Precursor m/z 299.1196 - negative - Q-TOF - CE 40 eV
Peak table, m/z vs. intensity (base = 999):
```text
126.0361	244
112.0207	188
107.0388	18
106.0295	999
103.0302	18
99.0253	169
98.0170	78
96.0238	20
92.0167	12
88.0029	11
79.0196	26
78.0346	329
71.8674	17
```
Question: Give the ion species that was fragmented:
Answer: [M-H]-
Question: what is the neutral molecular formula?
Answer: C17H17FN2O2
Question: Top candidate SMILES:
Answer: c1cc(F)cn(CC(=O)NC(c2ccccc2)C2CC2)c1=O
